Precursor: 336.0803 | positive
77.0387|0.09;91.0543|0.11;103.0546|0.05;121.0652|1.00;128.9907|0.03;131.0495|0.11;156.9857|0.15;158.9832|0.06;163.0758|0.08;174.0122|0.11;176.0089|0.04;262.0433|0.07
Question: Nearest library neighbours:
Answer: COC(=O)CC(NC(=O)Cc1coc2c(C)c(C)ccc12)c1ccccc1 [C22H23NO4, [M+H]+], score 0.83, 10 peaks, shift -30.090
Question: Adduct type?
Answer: [M+H]+
Question: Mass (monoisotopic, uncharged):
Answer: 335.0724
Question: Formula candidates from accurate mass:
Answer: C26H9N (-1.4 ppm), C17H15ClFNO3 (+1.7 ppm), C10H9F4N7O2 (-7.0 ppm); 89 CHNOPSFCl formulas within 10 ppm
Question: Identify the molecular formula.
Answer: C17H15ClFNO3
Question: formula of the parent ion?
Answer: C17H16ClFNO3+
Question: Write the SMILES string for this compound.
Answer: COC(=O)CC(NC(=O)c1cc(Cl)ccc1F)c1ccccc1
Question: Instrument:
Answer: Bruker timsTOF Pro 2
Question: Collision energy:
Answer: 20/40/60 eV combined
Question: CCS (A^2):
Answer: 174.5
